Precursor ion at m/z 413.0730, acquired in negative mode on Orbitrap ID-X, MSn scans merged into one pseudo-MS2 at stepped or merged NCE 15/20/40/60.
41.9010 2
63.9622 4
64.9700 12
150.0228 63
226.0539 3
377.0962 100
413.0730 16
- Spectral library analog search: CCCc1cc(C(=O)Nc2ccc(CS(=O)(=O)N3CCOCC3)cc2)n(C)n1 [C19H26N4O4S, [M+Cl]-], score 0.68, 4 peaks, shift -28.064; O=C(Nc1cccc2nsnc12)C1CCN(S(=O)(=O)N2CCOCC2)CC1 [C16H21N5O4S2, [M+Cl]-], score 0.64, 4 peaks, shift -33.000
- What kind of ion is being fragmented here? [M+Cl]-
- Composition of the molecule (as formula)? C18H19FN2O4S
- What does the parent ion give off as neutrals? ClH (hydrogen chloride) to 377.0962
- Present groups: amide; sulfonamide; benzene ring; aryl fluoride
- What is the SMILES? c1cc(C(=O)Nc2ccc(F)c(C)c2)cc(S(=O)(=O)NC2CCOC2)c1
